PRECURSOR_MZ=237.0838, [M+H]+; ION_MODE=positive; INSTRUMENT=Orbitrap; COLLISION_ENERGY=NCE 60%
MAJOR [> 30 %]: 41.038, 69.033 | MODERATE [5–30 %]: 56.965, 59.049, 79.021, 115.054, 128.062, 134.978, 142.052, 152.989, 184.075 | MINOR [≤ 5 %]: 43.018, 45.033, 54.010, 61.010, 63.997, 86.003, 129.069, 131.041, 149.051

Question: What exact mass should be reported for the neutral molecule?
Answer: 236.0773
Question: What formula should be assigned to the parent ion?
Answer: C9H12F3N2O2+
Question: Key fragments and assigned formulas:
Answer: 184.075 C9H11FNO2+; 69.033 C4H5O+; 59.049 C3H7O+; 45.033 C2H5O+; 41.038 C3H5+
Question: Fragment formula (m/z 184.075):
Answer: C9H11FNO2+
Question: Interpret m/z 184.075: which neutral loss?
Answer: F2HN
Question: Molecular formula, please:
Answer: C9H11F3N2O2
Question: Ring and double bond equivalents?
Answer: 4
Question: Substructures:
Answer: carboxylic acid; pyrazole; trifluoromethyl
Question: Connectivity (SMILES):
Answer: Cc1cc(C(F)(F)F)nn1CC(C)C(=O)O
